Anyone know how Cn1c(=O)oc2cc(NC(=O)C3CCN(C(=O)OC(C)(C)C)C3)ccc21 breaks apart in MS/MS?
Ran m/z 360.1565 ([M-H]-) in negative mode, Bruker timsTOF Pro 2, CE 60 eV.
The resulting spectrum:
strong (>30%): 148.0278 [C7H4N2O2-] 175.0150 [C8H3N2O3-]
medium (5-30%): 120.0337 [C6H4N2O-] 163.0509 [C8H7N2O2-]
Ion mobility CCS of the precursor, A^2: 209.0
